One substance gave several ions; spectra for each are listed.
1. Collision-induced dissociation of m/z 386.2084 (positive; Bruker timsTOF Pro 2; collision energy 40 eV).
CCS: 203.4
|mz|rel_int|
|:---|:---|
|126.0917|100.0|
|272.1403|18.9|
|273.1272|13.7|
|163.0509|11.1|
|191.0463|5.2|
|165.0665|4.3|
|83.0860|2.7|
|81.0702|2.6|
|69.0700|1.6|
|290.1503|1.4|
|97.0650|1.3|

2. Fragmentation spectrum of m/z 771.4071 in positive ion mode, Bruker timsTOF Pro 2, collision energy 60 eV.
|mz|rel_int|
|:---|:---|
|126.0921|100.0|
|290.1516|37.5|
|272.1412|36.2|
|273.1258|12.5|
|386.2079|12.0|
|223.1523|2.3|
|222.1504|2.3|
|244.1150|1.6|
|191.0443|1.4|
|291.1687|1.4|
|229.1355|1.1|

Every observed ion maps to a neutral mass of 385.2011 from 386.2084 as [M+H]+, 385.1999 from 771.4071 as [2M+H]+.
Formula: C21H27N3O4
Fragments: from the [2M+H]+ precursor, 386.2079 C21H28N3O4+, 290.1516 C15H20N3O3+, 272.1412 C15H18N3O2+, 126.0921 C7H12NO+
Smiles: C1CC(NC(=O)C2CCCC2)CCC1C(=O)Nc1ccc2c(c1)oc(=O)n2C
